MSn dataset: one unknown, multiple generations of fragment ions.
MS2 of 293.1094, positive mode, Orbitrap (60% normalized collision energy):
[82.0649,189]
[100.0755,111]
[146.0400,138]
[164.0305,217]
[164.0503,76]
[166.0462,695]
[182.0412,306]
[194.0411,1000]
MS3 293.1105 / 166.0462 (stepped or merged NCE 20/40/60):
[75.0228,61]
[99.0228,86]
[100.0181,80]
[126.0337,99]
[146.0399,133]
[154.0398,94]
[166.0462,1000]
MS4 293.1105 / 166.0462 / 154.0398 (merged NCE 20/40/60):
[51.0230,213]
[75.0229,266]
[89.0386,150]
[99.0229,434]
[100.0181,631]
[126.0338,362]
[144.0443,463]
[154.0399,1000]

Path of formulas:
C15H15F2N2O2+, minus C6H9NO2 gives C9H6F2N+
- How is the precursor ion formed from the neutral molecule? [M+H]+
- Elemental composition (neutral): C15H14F2N2O2
- Structure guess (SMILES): C1CCC(O)CN1C(=O)c1cnc2c(F)ccc(F)c2c1
